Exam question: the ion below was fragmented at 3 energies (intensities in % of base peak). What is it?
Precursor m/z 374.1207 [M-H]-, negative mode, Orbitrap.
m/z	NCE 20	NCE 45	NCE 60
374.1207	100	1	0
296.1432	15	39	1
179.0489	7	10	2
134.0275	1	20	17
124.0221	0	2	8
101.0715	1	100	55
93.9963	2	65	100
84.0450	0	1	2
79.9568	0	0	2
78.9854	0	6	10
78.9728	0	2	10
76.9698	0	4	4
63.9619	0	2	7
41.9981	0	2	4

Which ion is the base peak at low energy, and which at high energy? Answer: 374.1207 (C15H24N3O4S2-) and 93.9963 (CH4NO2S-), respectively.
Fragments	296.1432 C14H22N3O2S-; 179.0489 C5H11N2O3S-; 134.0275 C4H8NO2S-; 101.0715 C4H9N2O-; 93.9963 CH4NO2S-; 78.9854 CH3O2S-; 78.9728 HNO2S-
Formula	C15H25N3O4S2
Smiles	N(C(C)(C)C(=O)NCC(c1cccs1)N1CCOCC1)S(C)(=O)=O
